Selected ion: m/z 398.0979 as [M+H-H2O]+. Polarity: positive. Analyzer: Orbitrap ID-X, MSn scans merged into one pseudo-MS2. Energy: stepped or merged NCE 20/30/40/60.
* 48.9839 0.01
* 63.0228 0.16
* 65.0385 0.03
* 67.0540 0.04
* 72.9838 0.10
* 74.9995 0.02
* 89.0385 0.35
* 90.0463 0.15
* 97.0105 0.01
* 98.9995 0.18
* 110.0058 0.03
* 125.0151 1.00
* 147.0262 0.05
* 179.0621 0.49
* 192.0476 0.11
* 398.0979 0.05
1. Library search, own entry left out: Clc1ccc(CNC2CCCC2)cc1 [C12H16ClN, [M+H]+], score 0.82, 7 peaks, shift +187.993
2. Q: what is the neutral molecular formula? C22H22ClNO3S
3. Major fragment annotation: 179.0621 C11H12Cl+, 125.0151 C7H6Cl+, 90.0463 C7H6+, 89.0385 C7H5+, 63.0228 C5H3+
4. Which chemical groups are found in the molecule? amide; alcohol; benzene ring; furan; thiophene; aryl chloride
5. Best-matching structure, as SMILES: O=C(NCC(O)(c1ccsc1)c1ccco1)C1(c2ccc(Cl)cc2)CCCC1
